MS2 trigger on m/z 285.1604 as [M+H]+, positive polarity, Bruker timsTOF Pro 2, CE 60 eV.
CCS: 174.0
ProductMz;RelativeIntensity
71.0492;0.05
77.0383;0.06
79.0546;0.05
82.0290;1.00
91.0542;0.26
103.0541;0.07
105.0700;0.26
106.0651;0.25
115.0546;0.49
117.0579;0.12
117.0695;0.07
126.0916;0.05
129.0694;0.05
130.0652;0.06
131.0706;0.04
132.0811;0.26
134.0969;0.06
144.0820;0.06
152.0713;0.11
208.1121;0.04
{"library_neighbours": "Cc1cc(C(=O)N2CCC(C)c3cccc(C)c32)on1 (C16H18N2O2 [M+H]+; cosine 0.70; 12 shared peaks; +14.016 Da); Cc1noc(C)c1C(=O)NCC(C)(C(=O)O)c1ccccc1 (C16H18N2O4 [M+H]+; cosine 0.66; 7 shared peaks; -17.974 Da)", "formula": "C17H20N2O2", "precursor_ion": "C17H21N2O2+", "fragments": "132.0811 C9H10N+; 115.0546 C9H7+; 105.0700 C8H9+; 91.0542 C7H7+; 82.0290 C4H4NO+", "diagnostic_ions": "91.0542 = benzyl/tropylium; 77.0383 = phenyl", "smiles": "Cc1noc(C(C)C)c1C(=O)Nc1ccc2c(c1)CCC2"}
